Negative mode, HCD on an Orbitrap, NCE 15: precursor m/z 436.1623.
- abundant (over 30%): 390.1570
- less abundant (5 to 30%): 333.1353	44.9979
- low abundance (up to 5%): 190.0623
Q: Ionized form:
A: [M+HCOO]-
Q: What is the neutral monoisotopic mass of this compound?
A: 391.1644
Q: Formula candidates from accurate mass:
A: C13H22F5N5O3 (-0.5 ppm), C21H21N5O3 (-0.9 ppm), C11H27F2N7O2S2 (+1.3 ppm), C16H24F3N5OS (-3.2 ppm); 48 CHNOPSFCl formulas within 5 ppm
Q: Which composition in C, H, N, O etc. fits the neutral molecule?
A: C21H21N5O3
Q: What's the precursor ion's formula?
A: C22H22N5O5-
Q: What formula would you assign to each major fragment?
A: 390.1570 C21H20N5O3-, 190.0623 C9H8N3O2-
Q: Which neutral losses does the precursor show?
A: CH2O2 (formic acid from the adduct) to 390.1570
Q: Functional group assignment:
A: amide; benzene ring; pyridine; indole; pyrimidine
Q: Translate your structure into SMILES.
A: Cc1cc(C(=O)NCCc2c[nH]c3ccccc23)c2c(=O)n(C)c(=O)n(C)c2n1
Q: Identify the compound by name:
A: N-[2-(1H-INDOL-3-YL)ETHYL]-1,3,7-TRIMETHYL-2,4-DIOXO-1H,2H,3H,4H-PYRIDO[2,3-D]PYRIMIDINE-5-CARBOXAMIDE
